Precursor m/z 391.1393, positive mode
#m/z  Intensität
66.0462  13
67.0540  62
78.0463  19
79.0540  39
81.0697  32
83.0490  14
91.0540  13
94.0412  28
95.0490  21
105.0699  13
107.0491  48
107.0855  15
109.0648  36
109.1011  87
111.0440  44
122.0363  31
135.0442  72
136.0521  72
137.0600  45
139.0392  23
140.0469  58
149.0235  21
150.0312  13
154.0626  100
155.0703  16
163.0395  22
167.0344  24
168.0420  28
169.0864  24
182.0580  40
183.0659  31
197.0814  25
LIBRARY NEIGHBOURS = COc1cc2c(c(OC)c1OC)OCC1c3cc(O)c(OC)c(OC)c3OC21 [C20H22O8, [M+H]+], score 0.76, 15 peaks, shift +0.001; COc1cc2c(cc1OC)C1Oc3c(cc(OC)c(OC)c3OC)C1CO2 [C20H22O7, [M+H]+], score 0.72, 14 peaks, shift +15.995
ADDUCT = [M+H]+
FORMULA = C20H22O8
INSTRUMENT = Orbitrap ID-X
COLLISION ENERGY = 60% (normalized)
